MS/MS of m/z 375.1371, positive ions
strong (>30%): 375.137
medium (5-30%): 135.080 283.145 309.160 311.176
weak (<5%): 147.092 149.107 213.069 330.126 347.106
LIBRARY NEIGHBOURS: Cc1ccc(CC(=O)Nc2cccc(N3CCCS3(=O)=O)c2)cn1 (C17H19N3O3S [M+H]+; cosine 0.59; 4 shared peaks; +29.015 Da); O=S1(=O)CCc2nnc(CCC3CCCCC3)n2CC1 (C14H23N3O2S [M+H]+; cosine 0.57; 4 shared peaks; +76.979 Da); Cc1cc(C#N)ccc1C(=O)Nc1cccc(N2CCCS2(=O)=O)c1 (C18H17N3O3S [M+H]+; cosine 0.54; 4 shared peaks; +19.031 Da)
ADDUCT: [M+H]+
NEUTRAL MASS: 374.1300
CANDIDATE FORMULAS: C19H22N2O4S (-0.5 ppm), C21H23ClO4 (+3.6 ppm), C9H24Cl2N10S (+4.0 ppm); 62 CHNOPSFCl formulas within 5 ppm
FORMULA: C19H22N2O4S
SMILES: CCOc1ccc(CC(=O)Nc2ccc(N3CCCS3(=O)=O)cc2)cc1
INSTRUMENT: Orbitrap ID-X
COLLISION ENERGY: 20% (normalized)
